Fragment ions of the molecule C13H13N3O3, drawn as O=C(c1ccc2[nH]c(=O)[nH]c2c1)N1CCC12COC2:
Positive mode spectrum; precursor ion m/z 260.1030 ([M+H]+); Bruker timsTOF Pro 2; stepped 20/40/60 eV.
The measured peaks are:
78.0343 -> I=11
92.0501 -> I=2
104.0499 -> I=2
105.0451 -> I=77
131.0604 -> I=4
132.0691 -> I=4
133.0402 -> I=61
147.0556 -> I=31
159.0565 -> I=8
160.0509 -> I=38
161.0355 -> I=99
173.0590 -> I=6
174.0665 -> I=10
186.0664 -> I=3
202.0615 -> I=72
204.0789 -> I=3
214.0984 -> I=4
232.0723 -> I=92
242.0932 -> I=2
260.1034 -> I=100
Collision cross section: 159.6
